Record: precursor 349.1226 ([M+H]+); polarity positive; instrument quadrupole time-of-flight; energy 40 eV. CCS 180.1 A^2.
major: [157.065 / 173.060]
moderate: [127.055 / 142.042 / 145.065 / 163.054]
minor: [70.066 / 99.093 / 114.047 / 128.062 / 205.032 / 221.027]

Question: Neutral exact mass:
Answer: 348.1144
Question: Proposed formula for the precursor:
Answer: C17H21N2O4S+
Question: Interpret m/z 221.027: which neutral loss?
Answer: C6H12N2O
Question: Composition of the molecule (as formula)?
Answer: C17H20N2O4S
Question: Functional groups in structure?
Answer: lactam; methoxy; sulfonamide; benzene ring; piperazine
Question: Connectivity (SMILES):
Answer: CCC1C(=O)NCCN1S(=O)(=O)c1ccc(OC)c2ccccc12
Question: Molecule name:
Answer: 3-ethyl-4-[(4-methoxynaphthalen-1-yl)sulfonyl]piperazin-2-one
